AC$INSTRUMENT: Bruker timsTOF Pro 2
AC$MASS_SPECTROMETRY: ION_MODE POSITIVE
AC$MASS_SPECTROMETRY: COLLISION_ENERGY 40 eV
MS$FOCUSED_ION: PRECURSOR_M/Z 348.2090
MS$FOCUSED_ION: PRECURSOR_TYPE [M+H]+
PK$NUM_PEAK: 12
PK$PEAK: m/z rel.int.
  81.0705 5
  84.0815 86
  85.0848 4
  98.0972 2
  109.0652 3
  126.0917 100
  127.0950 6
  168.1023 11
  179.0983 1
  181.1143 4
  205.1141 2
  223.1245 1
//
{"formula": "C19H26FN3O2", "fragments": "181.1143 C10H14FN2+, 168.1023 C9H14NO2+, 126.0917 C7H12NO+, 109.0652 C7H9O+, 84.0815 C5H10N+, 81.0705 C6H9+", "smiles": "CC(=O)N1CCCCC1CC(=O)Nc1c(F)cccc1N1CCCC1"}
